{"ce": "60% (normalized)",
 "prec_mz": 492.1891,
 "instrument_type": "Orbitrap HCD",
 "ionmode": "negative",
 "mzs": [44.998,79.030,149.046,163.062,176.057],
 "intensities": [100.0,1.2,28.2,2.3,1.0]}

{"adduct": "[M+HCOO]-", "candidate_formulas": "C24H25N5O4 (+0.5 ppm), C17H22F5N9 (-2.1 ppm), C18H35F2NO5S2 (-3.5 ppm), C15H32Cl2FN7O3 (-4.2 ppm), C18H27F2N5O6 (-4.6 ppm); 78 CHNOPSFCl formulas within 5 ppm", "formula": "C24H25N5O4", "smiles": "COc1cccc(C(O)CN(Cc2ccccc2)C(=O)Cn2cnc3c(cnn3C)c2=O)c1"}
